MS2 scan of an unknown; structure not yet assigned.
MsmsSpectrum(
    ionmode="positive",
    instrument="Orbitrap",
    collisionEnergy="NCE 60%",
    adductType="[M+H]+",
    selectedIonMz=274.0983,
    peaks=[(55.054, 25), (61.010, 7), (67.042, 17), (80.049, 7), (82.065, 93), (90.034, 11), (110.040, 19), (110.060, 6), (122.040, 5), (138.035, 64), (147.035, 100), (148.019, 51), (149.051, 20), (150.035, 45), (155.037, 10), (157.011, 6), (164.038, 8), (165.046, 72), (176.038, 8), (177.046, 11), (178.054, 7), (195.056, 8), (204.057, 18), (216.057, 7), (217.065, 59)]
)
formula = C14H12FN3O2
groups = benzene ring, pyrimidine, aryl fluoride
smiles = CCCc1nc(-c2nc3cccc(F)c3c(=O)[nH]2)co1
